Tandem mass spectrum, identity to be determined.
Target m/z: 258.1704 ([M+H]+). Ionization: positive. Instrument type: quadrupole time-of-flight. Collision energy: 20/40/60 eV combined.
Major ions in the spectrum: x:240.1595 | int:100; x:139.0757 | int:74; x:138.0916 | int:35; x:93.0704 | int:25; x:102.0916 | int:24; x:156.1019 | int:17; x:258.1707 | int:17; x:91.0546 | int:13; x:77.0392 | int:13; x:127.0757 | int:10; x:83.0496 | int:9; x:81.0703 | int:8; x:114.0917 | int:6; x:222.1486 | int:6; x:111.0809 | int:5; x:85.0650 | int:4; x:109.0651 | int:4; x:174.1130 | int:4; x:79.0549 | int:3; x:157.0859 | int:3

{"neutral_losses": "H2O (water) to 240.1595", "formula": "C13H23NO4", "smiles": "CC(C)(C)C(=O)NCC(CC1CCOC1)C(=O)O"}
